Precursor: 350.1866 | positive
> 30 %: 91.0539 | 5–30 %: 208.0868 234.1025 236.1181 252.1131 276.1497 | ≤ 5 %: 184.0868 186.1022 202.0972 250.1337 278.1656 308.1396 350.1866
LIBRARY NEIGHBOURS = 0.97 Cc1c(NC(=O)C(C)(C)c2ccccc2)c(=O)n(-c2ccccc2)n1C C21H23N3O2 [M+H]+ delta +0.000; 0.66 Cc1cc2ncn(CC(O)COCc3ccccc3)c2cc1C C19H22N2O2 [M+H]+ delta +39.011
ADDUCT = [M+H]+
NEUTRAL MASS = 349.1790
FORMULA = C21H23N3O2
PRECURSOR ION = C21H24N3O2+
FRAGMENTS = 252.1131 C15H14N3O+; 236.1181 C15H14N3+; 234.1025 C15H12N3+; 208.0868 C13H10N3+; 91.0539 C7H7+
DIAGNOSTIC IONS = 91.0539 = benzyl/tropylium
SMILES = CCOC(=O)c1nc(N(Cc2ccccc2)C(C)C)c2ccccc2n1
INSTRUMENT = Orbitrap ID-X
COLLISION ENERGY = NCE 45
